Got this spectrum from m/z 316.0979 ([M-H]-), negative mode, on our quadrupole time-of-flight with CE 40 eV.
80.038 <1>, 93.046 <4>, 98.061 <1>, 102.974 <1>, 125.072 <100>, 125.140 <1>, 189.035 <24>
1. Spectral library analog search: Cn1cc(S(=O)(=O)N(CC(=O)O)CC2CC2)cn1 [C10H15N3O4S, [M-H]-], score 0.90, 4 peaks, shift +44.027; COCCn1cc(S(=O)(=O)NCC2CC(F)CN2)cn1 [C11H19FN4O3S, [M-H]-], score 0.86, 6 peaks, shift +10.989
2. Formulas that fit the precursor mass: C10H13F2N7O3 (+1.2 ppm), C7H18Cl2FN9 (+1.7 ppm), C12H19N3O5S (+2.0 ppm), C13H12FN7O2 (+4.8 ppm); 54 CHNOPSFCl formulas within 10 ppm
3. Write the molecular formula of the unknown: C12H19N3O5S
4. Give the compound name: 1-{[1-(2-methoxyethyl)-1H-pyrazol-4-yl]sulfonyl}piperidine-2-carboxylic acid
5. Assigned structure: COCCn1cc(S(=O)(=O)N2CCCCC2C(=O)O)cn1
